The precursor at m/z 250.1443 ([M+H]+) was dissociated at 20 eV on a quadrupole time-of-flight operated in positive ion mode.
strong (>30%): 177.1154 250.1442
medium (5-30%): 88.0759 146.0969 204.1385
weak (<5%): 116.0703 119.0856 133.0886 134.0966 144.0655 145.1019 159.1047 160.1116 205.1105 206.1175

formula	C14H19NO3
smiles	Cc1ccccc1C1CN(C(C)C(=O)O)CCO1
